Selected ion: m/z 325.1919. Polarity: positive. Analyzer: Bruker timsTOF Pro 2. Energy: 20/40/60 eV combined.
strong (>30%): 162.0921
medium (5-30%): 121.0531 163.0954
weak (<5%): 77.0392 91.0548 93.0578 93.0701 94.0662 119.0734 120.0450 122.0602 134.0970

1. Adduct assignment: [M+H]+
2. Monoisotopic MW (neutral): 324.1838
3. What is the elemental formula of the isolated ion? C20H25N2O2+
4. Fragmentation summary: 162.0921 C10H12NO+, 121.0531 C7H7NO+, 120.0450 C7H6NO+
5. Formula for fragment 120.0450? C7H6NO+
6. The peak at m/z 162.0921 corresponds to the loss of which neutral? C10H13NO
7. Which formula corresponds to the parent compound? C20H24N2O2
8. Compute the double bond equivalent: 10
9. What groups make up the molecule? amide, methoxy, benzene ring
10. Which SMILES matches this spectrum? COc1cccc(C2(NC(=O)c3cc(C)n(C4CC4)c3C)CC2)c1
